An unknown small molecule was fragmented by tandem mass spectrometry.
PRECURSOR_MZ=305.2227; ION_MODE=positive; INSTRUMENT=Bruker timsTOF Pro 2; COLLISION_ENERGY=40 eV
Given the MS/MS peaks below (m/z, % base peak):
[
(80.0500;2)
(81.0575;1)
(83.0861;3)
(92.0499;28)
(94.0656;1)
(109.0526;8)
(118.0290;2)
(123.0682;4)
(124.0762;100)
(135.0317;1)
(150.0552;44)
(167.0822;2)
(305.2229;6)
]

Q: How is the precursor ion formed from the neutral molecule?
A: [M+H]+
Q: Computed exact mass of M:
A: 304.2151
Q: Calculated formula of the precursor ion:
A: C18H29N2O2+
Q: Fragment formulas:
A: 150.0552 C8H8NO2+, 124.0762 C7H10NO+, 123.0682 C7H9NO+, 109.0526 C6H7NO+, 92.0499 C6H6N+
Q: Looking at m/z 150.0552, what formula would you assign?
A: C8H8NO2+
Q: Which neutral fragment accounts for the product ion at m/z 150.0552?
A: C10H21N
Q: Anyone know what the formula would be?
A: C18H28N2O2
Q: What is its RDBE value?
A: 6
Q: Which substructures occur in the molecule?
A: amide, methoxy, pyridine
Q: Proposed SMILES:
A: COc1ccc(CC(=O)NC2CCCC(C(C)C)CC2)nc1
